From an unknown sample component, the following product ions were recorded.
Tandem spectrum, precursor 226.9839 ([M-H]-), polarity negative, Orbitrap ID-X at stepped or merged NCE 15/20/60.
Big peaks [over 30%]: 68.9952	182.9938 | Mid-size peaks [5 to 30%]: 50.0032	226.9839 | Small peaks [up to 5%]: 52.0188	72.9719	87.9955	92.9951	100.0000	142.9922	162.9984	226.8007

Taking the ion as [M-H]-, the neutral mass is 226.9839 + 1.0073 = 227.9912 Da.
10 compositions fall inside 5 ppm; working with C6H4ClF3N2O2 (-0.7 ppm; RDBE 4).
Major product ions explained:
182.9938 C5H3ClF3N2-, loss of carbon dioxide (CO2)
68.9952 CF3-, loss of C5H3ClN2O2
Final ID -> Cn1nc(C(=O)O)c(Cl)c1C(F)(F)F | C6H4ClF3N2O2
